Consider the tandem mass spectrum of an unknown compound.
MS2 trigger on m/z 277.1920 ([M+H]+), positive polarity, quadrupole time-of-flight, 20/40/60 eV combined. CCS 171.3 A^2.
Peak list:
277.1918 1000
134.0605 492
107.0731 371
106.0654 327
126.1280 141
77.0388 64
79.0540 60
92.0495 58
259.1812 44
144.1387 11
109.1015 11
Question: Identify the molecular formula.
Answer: C16H24N2O2
Question: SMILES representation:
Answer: CC1(C)CC(O)CCN(C(=O)Cc2ccc(C)nc2)C1
Question: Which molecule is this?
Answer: 1-(5-hydroxy-3,3-dimethylazepan-1-yl)-2-(6-methylpyridin-3-yl)ethan-1-one
